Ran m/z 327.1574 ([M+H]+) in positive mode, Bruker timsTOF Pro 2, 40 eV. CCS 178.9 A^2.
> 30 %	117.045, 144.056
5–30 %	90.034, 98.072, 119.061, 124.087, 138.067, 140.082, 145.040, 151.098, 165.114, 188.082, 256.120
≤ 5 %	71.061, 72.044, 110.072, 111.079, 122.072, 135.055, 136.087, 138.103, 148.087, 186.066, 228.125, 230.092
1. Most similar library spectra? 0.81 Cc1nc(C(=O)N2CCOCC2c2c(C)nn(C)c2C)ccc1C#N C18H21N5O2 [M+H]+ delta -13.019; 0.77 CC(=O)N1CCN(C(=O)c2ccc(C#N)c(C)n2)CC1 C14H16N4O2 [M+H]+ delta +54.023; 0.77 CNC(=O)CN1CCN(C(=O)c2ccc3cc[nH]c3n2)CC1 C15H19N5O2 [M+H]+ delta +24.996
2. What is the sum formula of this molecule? C16H18N6O2
3. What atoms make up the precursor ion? C16H19N6O2+
4. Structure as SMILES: CCc1n[nH]c(C2CN(C(=O)c3ccc(C#N)c(C)n3)CCO2)n1
5. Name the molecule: 6-[2-(3-ethyl-1H-1,2,4-triazol-5-yl)morpholine-4-carbonyl]-2-methylpyridine-3-carbonitrile
